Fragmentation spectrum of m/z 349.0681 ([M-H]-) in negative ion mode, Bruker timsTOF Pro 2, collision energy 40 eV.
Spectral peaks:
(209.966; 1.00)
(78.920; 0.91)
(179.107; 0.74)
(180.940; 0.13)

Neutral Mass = 350.0742
Formula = C15H19BrN4O
Fragments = 179.107 C9H13N3O-, 78.920 Br-
Diagnostic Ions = 78.920 = bromide
Smiles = Brc1cncc(CNc2nnc(CC3CCCCC3)o2)c1
Name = N-[(5-bromopyridin-3-yl)methyl]-5-(cyclohexylmethyl)-1,3,4-oxadiazol-2-amine
